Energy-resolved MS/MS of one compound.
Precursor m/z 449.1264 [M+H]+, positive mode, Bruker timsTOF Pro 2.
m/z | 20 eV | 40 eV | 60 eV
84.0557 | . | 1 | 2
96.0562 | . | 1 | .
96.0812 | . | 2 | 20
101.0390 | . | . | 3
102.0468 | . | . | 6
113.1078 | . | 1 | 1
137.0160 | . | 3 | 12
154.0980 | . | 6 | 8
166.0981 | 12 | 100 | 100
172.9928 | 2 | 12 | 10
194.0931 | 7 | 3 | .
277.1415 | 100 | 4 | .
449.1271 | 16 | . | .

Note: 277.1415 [C12H17N6O2+] is the top peak at low CE, replaced by 166.0981 [C8H12N3O+] once the energy is high.
Q: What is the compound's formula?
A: C20H22Cl2N6O2
Q: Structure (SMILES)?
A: CC(c1cc(Cl)ccc1Cl)n1nccc1NC(=O)Cn1nc2n(c1=O)CCCCC2
